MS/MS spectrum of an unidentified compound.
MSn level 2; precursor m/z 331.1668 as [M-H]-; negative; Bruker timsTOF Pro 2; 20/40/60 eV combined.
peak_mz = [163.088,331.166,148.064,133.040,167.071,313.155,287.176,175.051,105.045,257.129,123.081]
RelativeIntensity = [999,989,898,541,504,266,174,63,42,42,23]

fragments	313.155 C18H21N2O3-; 287.176 C17H23N2O2-; 257.129 C15H17N2O2-; 175.051 C9H7N2O2-; 167.071 C9H11O3-; 163.088 C9H11N2O-; 148.064 C8H8N2O-
neutral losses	H2O (water) to 313.155; CO2 (carbon dioxide) to 287.176; C3H6O2 (C3H6O2 (methyl acetate or propionic acid)) to 257.129
formula	C18H24N2O4
smiles	CC(=O)N(C)c1ccc(NC(=O)CC2(C(=O)O)CCCCC2)cc1
